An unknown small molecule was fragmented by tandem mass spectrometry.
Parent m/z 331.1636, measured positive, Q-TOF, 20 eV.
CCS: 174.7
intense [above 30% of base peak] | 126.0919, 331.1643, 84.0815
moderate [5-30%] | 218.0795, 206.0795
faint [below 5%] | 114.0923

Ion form [M+H]+; neutral M computed as 331.1636 - 1.0073 = 330.1563.
formula_candidates=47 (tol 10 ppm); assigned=C16H21F3N2O2; error=+2.5 ppm; rdbe=6
Main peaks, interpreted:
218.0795 C10H11F3NO+, loss of C6H11NO
206.0795 C9H11F3NO+, loss of C7H11NO
126.0919 C7H12NO+, loss of C9H10F3NO
114.0923 C6H12NO+, loss of C10H10F3NO
84.0815 C5H10N+, loss of C11H12F3NO2; tetrahydropyridinium (piperidine type)
Annotation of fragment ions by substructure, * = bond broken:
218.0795 *C(*)Nc1cccc(OCC(F)(F)F)c1C
206.0795 *Nc1cccc(OCC(F)(F)F)c1C
126.0919 *C1CCN(C(C)=O)CC1
114.0923 *CCN(CC*)C(C)=O
The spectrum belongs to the C16H21F3N2O2 compound CC(=O)N1CCC(Nc2cccc(OCC(F)(F)F)c2C)CC1.
